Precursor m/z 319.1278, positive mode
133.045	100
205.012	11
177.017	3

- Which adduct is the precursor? [M+H]+
- Chemical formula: C17H19FN2OS
- Fragmentation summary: 205.012 C11H6FOS+
- Structure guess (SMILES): CC1CC(N)CCN1C(=O)c1ccc(-c2ccc(F)cc2)s1
- Instrument: Bruker timsTOF Pro 2
- Energy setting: 60 eV
- Collision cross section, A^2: 175.6
